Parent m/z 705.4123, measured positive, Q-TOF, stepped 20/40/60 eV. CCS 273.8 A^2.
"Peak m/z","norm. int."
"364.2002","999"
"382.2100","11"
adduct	[2M+Na]+
formula	C20H27N3O2
fragments	364.2002 C20H27N3NaO2+
